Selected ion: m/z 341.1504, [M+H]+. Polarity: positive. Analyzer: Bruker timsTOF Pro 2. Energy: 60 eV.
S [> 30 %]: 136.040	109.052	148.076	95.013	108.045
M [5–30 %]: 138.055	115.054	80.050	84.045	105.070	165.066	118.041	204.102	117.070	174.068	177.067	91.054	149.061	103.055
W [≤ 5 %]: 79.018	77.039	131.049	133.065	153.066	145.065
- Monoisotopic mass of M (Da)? 340.1423
- What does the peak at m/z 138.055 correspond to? C7H8NO2+
- Top-ranked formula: C19H20N2O4
- Rings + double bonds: 11
- What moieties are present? amide, benzene ring, pyridine, pyrrolidine
- 2D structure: Cn1cc(C(=O)N2CCCC2c2cccc3c2OCCO3)ccc1=O
